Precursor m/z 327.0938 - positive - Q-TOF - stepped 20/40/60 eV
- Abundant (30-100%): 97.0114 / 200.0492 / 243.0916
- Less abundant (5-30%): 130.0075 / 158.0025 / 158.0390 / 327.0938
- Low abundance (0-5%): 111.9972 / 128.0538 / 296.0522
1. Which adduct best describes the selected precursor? [M+H]+
2. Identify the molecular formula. C13H18N4O2S2
3. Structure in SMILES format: CCCn1c(O)nnc1SCC(=O)N(C)Cc1cccs1
